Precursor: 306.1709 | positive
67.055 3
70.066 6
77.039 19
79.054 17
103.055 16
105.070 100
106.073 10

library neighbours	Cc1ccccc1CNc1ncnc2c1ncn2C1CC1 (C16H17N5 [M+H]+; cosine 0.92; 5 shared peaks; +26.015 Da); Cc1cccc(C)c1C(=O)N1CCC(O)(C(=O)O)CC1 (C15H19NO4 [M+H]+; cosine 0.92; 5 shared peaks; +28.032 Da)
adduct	[M+H]+
neutral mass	305.1627
candidate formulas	C17H23NO4 (+3.0 ppm), C11H24N5O3P (+6.4 ppm), C14H27NO4S (-8.0 ppm), C10H20FN7O3 (+8.1 ppm), C8H22F3N7S (+8.8 ppm); 18 CHNOPSFCl formulas within 10 ppm
formula	C17H23NO4
fragments	105.070 C8H9+, 103.055 C8H7+, 79.054 C6H7+, 77.039 C6H5+, 70.066 C4H8N+, 67.055 C5H7+
rdbe	7
smiles	Cc1ccccc1CC(=O)N(CCC(=O)O)C1CCOCC1
name	3-[2-(2-methylphenyl)-N-(oxan-4-yl)acetamido]propanoic acid
instrument	Bruker timsTOF Pro 2
collision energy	60 eV
ccs	168.5
